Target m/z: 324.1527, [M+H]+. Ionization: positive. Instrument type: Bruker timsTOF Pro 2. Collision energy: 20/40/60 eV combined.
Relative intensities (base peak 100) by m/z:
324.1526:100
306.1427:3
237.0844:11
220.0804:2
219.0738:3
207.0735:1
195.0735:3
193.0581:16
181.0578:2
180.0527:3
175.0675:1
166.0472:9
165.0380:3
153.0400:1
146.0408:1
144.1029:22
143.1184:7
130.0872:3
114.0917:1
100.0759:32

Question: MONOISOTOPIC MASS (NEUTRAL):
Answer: 323.1445
Question: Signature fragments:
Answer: 100.0759 = methylene-morpholinium
Question: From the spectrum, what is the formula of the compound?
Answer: C16H19F2N3O2
Question: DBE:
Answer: 8
Question: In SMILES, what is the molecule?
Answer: OC(CNc1ccnc2c(F)ccc(F)c12)CN1CCOCC1
